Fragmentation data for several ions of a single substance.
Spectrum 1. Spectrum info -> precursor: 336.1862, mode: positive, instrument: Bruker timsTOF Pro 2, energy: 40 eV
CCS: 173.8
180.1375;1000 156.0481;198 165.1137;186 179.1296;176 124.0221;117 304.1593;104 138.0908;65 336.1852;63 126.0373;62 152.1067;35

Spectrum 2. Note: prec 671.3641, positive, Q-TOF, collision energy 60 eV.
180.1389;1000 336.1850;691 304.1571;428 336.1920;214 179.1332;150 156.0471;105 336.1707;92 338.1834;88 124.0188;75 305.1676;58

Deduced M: 335.1789 from 336.1862 as [M+H]+; 335.1784 from 671.3641 as [2M+H]+.
1. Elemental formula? C16H25N5OS
2. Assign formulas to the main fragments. from the [M+H]+ precursor, 304.1593 C15H22N5S+, 179.1296 C9H15N4+, 165.1137 C8H13N4+, 156.0481 C7H10NOS+, 124.0221 C6H6NS+
3. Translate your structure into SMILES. COC(C)c1nc(CN2CCn3c(nnc3C(C)(C)C)C2)cs1
